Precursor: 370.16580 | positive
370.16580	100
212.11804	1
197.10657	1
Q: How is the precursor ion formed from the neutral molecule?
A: [M+H]+
Q: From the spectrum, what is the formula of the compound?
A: C22H19N5O
Q: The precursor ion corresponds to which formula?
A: C22H20N5O+
Q: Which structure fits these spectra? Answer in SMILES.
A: O=C(c1cnc2ccccc2n1)N1CCC(c2ccc3cccnc3n2)CC1
Q: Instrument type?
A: Orbitrap ID-X
Q: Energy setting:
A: 20% (normalized)
